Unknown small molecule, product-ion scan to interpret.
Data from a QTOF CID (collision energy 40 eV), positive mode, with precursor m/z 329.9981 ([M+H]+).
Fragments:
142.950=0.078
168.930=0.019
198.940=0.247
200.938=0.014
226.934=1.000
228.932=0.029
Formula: C12H12BrNO5
Groups: carboxylic acid; amide; benzene ring; aryl bromide
Smiles: OC(=O)CCN(C)C(=O)c1cc2c(cc1Br)OCO2
